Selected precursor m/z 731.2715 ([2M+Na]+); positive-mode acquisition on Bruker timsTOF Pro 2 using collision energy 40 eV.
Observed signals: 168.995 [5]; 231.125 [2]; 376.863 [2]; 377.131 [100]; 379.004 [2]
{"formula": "C17H23FN2O3S"}
